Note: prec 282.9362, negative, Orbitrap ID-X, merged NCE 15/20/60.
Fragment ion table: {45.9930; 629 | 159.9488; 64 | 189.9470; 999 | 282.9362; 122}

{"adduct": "[M-H]-", "formula": "C7H6Cl2N2O4S", "smiles": "CNS(=O)(=O)c1c(Cl)cc(Cl)cc1[N+](=O)[O-]"}
